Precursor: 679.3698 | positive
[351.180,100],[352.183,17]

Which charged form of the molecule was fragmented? [2M+Na]+. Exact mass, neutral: 328.1899. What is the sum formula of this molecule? C18H24N4O2. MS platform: Bruker timsTOF Pro 2. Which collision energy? 20 eV. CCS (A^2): 254.4.
